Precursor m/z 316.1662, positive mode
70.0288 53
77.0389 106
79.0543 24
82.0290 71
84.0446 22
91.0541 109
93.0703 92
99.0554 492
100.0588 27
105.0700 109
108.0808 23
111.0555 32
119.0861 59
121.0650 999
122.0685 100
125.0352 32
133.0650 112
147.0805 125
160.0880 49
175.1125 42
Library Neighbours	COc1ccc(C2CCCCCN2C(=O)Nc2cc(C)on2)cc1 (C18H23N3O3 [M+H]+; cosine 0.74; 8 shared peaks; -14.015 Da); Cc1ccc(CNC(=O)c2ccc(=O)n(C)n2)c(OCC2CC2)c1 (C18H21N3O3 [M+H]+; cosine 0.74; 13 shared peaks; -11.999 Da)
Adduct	[M+H]+
Candidate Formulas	C17H21N3O3 (+2.0 ppm), C9H26ClN7OS (-6.0 ppm), C17H24ClF2N (+7.6 ppm); 34 CHNOPSFCl formulas within 10 ppm
Formula	C17H21N3O3
Fragments	147.0805 C10H11O+, 133.0650 C9H9O+, 121.0650 C8H9O+, 105.0700 C8H9+, 99.0554 C4H7N2O+, 93.0703 C7H9+, 91.0541 C7H7+, 77.0389 C6H5+
Diagnostic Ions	91.0541 = benzyl/tropylium; 77.0389 = phenyl
Rdbe	9
Smiles	Cc1ccc(CNC(=O)NCc2ccon2)c(OCC2CC2)c1
Instrument	Bruker timsTOF Pro 2
Collision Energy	40 eV
Ccs	175.4
